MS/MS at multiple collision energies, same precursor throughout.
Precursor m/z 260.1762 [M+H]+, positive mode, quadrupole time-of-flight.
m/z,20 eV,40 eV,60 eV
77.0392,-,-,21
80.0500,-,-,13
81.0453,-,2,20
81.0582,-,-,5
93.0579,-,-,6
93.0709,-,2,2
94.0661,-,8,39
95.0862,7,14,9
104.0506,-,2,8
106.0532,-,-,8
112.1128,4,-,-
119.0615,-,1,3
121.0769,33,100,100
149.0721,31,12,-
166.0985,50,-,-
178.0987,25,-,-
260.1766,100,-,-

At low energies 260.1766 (C15H22N3O+) dominates the spectrum; 121.0769 (C7H9N2+) does so at high energies.
- Base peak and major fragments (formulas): 178.0987 C9H12N3O+; 166.0985 C8H12N3O+; 149.0721 C8H9N2O+; 121.0769 C7H9N2+; 95.0862 C7H11+; 94.0661 C6H8N+; 81.0453 C4H5N2+; 80.0500 C5H6N+
- Determine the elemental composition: C15H21N3O
- Suggested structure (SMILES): O=C(NCCC1=CCCC1)C1CCc2cn[nH]c2C1
